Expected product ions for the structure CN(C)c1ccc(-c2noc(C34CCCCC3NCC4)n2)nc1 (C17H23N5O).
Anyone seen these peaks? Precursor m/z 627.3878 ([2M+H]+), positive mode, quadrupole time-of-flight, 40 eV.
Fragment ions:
124.113 18 C8H14N+, 163.098 10 C8H11N4+, 191.093 10 C9H11N4O+, 314.198 100 C17H24N5O+
CCS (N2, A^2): 252.8
